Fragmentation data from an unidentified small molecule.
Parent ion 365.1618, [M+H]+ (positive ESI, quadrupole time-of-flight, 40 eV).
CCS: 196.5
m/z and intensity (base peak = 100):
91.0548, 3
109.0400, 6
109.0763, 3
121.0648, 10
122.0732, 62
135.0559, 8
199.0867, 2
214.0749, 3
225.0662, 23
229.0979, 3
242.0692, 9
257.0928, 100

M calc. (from [M+H]+): 365.1618 - 1.0073 = 364.1545 Da
Q: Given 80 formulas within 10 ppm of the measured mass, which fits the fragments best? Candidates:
C13H20N10OS +0.8 ppm, 100%
C20H20N4O3 +2.7 ppm, 100%
C10H18F2N10O3 +3.8 ppm, 100%
Coverage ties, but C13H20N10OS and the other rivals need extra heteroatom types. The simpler C20H20N4O3 is right (+2.7 ppm; RDBE 13).
Key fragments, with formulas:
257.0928 C14H13N2O3+, loss of C6H8N2
225.0662 C13H9N2O2+, loss of C7H12N2O
135.0559 C7H7N2O+, loss of C13H14N2O2
122.0732 C6H8N3+, loss of C14H13NO3
121.0648 C8H9O+, loss of C12H12N4O2
109.0763 C6H9N2+, loss of C14H12N2O3
109.0400 C5H5N2O+, loss of C15H16N2O2
91.0548 C7H7+, loss of C13H14N4O3
Fragment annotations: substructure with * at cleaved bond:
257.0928 *C(=O)Nc1ccc(Oc2ccc(C)cc2OC)nc1
225.0662 *C(=O)Nc1ccc(Oc2ccc(C)cc2*)nc1
135.0559 *C(=O)NCc1cccnc1
121.0648 *c1ccc(C)cc1OC
Formula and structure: C20H20N4O3; COc1cc(C)ccc1Oc1ccc(NC(=O)NCc2cccnc2)cn1
